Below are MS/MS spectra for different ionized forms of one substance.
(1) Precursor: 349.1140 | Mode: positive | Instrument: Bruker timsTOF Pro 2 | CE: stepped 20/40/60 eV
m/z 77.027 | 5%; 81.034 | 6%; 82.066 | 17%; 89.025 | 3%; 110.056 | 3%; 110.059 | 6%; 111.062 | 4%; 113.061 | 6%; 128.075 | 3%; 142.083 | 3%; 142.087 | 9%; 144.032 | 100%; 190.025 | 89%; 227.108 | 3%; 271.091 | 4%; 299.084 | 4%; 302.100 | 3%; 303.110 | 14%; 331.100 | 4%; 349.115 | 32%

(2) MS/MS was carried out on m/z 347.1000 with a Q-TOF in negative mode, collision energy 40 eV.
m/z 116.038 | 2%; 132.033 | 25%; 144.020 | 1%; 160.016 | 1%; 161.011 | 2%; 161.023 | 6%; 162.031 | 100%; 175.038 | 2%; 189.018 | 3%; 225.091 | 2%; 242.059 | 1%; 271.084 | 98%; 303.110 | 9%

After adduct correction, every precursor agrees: 348.1067 from 349.1140 as [M+H]+, 348.1073 from 347.1000 as [M-H]-.
What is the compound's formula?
C15H16N4O6
Major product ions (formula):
from the [M-H]- precursor, 303.110 C14H15N4O4-, 271.084 C13H11N4O3-, 162.031 C7H4N3O2-, 132.033 C7H4N2O-
Structure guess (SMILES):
COCC1(C(=O)O)CCN(C(=O)c2n[nH]c3ccc([N+](=O)[O-])cc23)C1
